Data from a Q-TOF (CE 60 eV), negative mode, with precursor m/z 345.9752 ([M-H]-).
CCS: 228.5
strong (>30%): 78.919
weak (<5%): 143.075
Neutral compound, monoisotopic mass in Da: 346.9827. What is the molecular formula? C12H14BrNO4S. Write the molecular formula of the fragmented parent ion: C12H13BrNO4S-. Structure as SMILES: C1(CC(=O)O)(NS(=O)(=O)c2ccc(C)cc2Br)CC1.
